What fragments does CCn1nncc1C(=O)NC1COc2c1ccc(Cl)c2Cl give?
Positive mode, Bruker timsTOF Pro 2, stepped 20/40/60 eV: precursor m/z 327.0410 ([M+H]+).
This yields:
mz,intensity
68.0136,5
85.0401,12
96.0198,3
113.0463,17
141.0780,100
158.9773,22
186.9721,4
327.0416,46
